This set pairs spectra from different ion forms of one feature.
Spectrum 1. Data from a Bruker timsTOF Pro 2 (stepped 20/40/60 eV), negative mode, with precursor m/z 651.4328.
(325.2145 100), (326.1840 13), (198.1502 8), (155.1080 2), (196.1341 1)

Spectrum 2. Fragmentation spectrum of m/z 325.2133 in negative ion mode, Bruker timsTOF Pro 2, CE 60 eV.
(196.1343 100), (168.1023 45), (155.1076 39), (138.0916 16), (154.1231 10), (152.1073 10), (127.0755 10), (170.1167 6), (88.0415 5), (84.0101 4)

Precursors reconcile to 326.2200 from 651.4328 as [2M-H]-; 326.2206 from 325.2133 as [M-H]-.
Question: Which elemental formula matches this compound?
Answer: C17H30N2O4
Question: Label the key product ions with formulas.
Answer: from the [M-H]- precursor, 196.1343 C11H18NO2-, 168.1023 C9H14NO2-, 155.1076 C9H15O2-, 154.1231 C9H16NO-, 138.0916 C8H12NO-
Question: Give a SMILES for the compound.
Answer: C(C1CN(C(=O)C2(CC(C)C)CCC2)CCO1)N(C)CC(=O)O
